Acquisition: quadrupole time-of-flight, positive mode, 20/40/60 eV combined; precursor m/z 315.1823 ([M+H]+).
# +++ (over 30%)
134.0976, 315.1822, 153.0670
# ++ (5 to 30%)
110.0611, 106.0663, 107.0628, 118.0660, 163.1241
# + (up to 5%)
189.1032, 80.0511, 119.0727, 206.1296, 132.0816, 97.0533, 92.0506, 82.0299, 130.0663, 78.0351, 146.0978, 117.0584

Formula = C17H22N4O2
Smiles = Cc1cc(CCNC(=O)N2CC(C)(C)C2c2cccnc2)on1
Name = 3,3-dimethyl-N-[2-(3-methyl-1,2-oxazol-5-yl)ethyl]-2-(pyridin-3-yl)azetidine-1-carboxamide
